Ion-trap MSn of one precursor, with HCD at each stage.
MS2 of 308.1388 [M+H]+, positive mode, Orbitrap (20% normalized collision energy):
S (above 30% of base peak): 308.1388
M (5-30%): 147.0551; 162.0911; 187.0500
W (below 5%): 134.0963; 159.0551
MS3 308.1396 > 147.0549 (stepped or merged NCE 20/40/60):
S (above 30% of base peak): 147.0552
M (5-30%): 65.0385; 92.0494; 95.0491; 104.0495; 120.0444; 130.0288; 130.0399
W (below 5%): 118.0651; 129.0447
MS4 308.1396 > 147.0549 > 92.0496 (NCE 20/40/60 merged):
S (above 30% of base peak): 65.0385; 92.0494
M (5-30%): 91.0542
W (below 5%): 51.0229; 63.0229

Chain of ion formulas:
C18H18N3O2+ -(C10H11NO)-> C8H7N2O+ -(C2HNO)-> C6H6N+
formula: C18H17N3O2
smiles: Cc1ccc(C)c(NC(=O)Cn2cnc3ccccc3c2=O)c1
